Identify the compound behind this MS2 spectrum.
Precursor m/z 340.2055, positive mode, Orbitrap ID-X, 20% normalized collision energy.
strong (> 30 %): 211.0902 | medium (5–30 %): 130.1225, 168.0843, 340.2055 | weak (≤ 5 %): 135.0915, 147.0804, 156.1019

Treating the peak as [M+H]+ leaves a neutral of 340.2055 - 1.0073 = 339.1982 Da.
Within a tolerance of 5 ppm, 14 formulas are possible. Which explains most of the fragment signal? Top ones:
C17H29N3O2S +0.5 ppm, 100%
C16H31ClFNO3 +1.7 ppm, 86%
C12H30ClN7S +3.0 ppm, 75%
C14H27F2N3O4 +3.7 ppm, 12%
C22H26FNO -4.8 ppm, 12%
m/z 168.0843 fits C17H29N3O2S (as C9H14NS+) and rules out C16H31ClFNO3.
Top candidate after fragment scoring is C17H29N3O2S at +0.5 ppm with RDBE 5.
Fragment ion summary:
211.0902 C10H15N2OS+, loss of C7H15NO
168.0843 C9H14NS+, loss of C8H16N2O2
130.1225 C7H16NO+, loss of C10H14N2OS
Parts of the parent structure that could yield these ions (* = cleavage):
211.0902 *C(=O)NC(C)c1nc(C(C)(C)C)cs1
168.0843 *C(C)c1nc(C(C)(C)C)cs1
130.1225 *N(C)CC1CCOCC1
All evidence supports C17H29N3O2S with the connectivity CC(NC(=O)N(C)CC1CCOCC1)c1nc(C(C)(C)C)cs1.
